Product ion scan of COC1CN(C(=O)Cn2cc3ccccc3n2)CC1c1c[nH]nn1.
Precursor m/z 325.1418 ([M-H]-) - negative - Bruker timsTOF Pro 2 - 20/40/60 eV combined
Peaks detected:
{"ms2": [[167.0938, 100, "C7H11N4O-"], [325.1431, 65, "C16H17N6O2-"], [135.0677, 18, "C6H7N4-"], [293.1166, 8, "C15H13N6O-"], [108.0569, 7, "C5H6N3-"], [157.0409, 3, "C9H5N2O-"], [107.0493, 3]]}
